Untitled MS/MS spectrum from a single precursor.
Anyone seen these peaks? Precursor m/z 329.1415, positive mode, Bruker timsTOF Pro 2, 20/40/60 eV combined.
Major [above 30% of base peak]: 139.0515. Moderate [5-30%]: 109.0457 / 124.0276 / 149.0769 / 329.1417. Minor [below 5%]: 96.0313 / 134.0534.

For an [M+H]+ ion, the uncharged species has mass 329.1415 - 1.0073 = 328.1342 Da.
Formula: C17H17FN4O2, +2.0 ppm, RDBE 11 (one of 51 candidates at 10 ppm).
Formulas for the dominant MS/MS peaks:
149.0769 C10H10F+, loss of C7H8N4O2
109.0457 C7H6F+, loss of C10H12N4O2; fluorobenzyl
Parts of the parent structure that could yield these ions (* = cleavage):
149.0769 *C1(c2cc(F)ccc2C)CC1
109.0457 *c1cc(F)ccc1C
Best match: COc1cc(-c2nc(C3(c4cc(F)ccc4C)CC3)no2)nn1C [C17H17FN4O2]
